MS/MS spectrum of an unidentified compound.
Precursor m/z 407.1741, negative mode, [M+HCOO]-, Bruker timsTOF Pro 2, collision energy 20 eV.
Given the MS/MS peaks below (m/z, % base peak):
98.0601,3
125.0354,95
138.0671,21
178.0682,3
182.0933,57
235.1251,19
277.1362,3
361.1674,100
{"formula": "C18H23FN4O3", "groups": "urea; benzene ring; morpholine; aryl fluoride", "smiles": "Cc1noc(C2CN(C(=O)NC(C)c3ccc(F)c(C)c3)CC(C)O2)n1"}
